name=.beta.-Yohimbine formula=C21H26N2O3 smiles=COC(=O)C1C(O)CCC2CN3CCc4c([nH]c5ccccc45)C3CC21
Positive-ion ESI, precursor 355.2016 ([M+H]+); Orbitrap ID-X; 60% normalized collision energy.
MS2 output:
[117.0697,9][C9H9+]  [134.0962,6][C9H12N+]  [143.0726,4][C10H9N+]  [144.0806,100][C10H10N+]  [162.0912,2][C10H12NO+]  [212.1282,3][C11H18NO3+]
